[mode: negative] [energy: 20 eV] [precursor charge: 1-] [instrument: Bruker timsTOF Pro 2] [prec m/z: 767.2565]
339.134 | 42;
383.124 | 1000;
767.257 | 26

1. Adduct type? [2M-H]-
2. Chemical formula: C20H20N2O6
3. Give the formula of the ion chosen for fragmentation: C40H39N4O12-
4. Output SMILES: COc1ccc(CNC(=O)CCN2C(=O)COc3ccccc32)cc1C(=O)O
